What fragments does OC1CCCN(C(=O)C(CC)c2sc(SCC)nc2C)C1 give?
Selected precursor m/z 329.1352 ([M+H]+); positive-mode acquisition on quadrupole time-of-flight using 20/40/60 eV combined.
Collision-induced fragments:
79.055 (2), 81.058 (2), 84.082 (4), 96.081 (4), 113.043 (4), 139.046 (3), 143.994 (6), 157.002 (3), 158.010 (15), 172.026 (48), 186.041 (11), 200.057 (16), 329.137 (100)
CCS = 178.4
